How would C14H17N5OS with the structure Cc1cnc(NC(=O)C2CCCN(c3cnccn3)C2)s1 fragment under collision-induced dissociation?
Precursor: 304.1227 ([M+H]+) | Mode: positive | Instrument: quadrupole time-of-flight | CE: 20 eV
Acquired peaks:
   mass/charge  INTENSITY (%)
       304.123             23
       209.075              2
       190.098            100
       183.097              2
       162.103             16
       115.033              8
CCS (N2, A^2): 166.6
